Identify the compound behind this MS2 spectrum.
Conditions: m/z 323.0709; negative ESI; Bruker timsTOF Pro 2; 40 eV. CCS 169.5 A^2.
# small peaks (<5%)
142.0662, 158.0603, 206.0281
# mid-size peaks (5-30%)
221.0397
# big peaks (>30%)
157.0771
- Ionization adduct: [M-H]-
- Suggest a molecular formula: C14H16N2O5S
- SMILES: c1ccc(S(=O)(=O)NCC(C)(O)C(=O)O)c2ncc(C)cc12
